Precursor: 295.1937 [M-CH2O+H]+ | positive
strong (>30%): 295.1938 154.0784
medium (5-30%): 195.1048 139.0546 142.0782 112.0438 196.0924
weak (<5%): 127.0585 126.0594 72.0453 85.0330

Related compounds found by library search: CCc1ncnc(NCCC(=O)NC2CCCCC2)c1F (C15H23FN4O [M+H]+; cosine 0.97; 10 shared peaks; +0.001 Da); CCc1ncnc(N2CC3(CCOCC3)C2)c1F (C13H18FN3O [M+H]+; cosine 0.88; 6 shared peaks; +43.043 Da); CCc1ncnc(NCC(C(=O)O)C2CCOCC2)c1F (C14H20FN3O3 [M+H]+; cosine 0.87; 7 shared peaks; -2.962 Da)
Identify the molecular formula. C16H25FN4O2
Annotate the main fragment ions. 195.1048 C9H12FN4+; 154.0784 C7H9FN3+; 112.0438 C5H5FN2+
Annotated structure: C(C)n1cc(CCN2CC(F)CC2C(=O)N2CCOCC2)cn1
Which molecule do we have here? 4-[(2S,4R)-1-[2-(1-ethyl-1H-pyrazol-4-yl)ethyl]-4-fluoropyrrolidine-2-carbonyl]morpholine
Instrument: Bruker timsTOF Pro 2
Which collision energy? 20/40/60 eV combined
CCS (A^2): 179.5
